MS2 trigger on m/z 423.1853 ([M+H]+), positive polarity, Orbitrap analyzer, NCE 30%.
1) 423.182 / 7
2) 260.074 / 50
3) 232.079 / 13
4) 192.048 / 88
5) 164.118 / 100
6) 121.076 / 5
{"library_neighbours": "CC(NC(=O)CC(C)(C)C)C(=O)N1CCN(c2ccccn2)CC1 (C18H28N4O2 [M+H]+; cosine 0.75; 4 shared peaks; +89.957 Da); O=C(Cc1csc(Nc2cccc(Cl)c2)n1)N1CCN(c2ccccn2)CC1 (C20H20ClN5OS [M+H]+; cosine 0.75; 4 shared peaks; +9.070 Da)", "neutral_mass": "422.1776", "formula": "C23H26N4O2S", "precursor_ion": "C23H27N4O2S+", "rdbe": "13", "smiles": "O=C(Nc1sc2c(c1CN1CCN(c3ccccn3)CC1)CCCC2)c1ccco1"}
